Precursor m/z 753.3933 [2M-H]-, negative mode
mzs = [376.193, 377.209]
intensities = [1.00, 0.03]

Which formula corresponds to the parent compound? C24H27NO3. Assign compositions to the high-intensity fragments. 376.193 C24H26NO3-. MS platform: Bruker timsTOF Pro 2. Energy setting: 20 eV. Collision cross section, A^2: 279.6.
